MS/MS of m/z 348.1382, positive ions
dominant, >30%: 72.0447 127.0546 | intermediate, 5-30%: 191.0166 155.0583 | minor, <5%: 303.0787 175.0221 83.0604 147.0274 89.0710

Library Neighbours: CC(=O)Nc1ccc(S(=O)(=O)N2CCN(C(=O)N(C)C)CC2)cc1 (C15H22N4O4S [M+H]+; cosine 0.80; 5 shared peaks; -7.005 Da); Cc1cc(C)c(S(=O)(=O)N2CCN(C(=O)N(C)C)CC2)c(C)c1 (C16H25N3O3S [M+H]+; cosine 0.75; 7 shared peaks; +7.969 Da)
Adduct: [M+H]+
Formula: C17H21N3O3S
Fragments: 191.0166 C10H7O2S+, 127.0546 C10H7+, 72.0447 C3H6NO+
Groups: sulfonamide; urea; benzene ring; piperazine
Smiles: CN(C)C(=O)N1CCN(S(=O)(=O)c2ccc3ccccc3c2)CC1
Instrument: Bruker timsTOF Pro 2
Collision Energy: 40 eV
Ccs: 178.7
